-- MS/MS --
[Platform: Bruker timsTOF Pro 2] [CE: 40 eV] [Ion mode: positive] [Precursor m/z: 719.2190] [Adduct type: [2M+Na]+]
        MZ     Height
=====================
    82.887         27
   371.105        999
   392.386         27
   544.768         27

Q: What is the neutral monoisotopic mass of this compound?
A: 348.1144
Q: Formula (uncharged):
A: C17H20N2O4S
Q: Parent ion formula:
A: C34H40N4NaO8S2+
